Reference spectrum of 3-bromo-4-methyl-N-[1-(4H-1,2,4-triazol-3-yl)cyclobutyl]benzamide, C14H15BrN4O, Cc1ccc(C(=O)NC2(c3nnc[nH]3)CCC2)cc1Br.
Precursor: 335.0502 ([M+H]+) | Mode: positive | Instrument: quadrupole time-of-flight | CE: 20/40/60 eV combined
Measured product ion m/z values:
335.050 16 C14H16BrN4O+; 196.960 64 C8H6BrO+; 168.965 33 C7H6Br+;
122.072 100 C6H8N3+; 107.048 8; 90.047 14 C7H6+;
89.039 8 C7H5+; 78.035 8 C5H4N+
Collision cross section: 172.7
